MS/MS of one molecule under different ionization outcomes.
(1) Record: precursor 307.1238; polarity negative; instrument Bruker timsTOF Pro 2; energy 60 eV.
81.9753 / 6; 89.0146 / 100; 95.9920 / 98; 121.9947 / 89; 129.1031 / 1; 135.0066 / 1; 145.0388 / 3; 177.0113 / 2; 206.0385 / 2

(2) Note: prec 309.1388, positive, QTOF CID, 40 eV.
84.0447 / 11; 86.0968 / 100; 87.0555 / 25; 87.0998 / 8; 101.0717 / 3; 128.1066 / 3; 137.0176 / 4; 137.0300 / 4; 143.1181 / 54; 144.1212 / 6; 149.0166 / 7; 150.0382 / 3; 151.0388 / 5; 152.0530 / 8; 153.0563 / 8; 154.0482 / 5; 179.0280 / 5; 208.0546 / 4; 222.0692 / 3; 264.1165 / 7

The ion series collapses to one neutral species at 308.1311 from 307.1238 as [M-H]-; 308.1315 from 309.1388 as [M+H]+.
{"formula": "C14H20N4O2S", "fragments": "from the [M+H]+ precursor, 149.0166 C7H5N2S+; 143.1181 C7H15N2O+; 87.0555 C3H7N2O+; 86.0968 C5H12N+; 84.0447 C4H6NO+", "smiles": "N(C(=O)CCN(CC(N)=O)CC(C)C)c1sccc1C#N"}
